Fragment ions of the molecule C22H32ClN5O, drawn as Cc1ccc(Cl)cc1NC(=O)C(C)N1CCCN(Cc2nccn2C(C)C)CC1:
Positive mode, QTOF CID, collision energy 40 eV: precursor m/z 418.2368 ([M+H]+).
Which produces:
MAJOR (> 30 %)	81.045 [C4H5N2+],112.100 [C6H12N2+],123.092 [C7H11N2+],308.153 [C16H23ClN3O+]
MODERATE (5–30 %)	96.081 [C6H10N+],139.123 [C8H15N2+],234.068 [C13H13ClNO+],239.094 [C12H16ClN2O+]
Ion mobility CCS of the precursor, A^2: 202.2
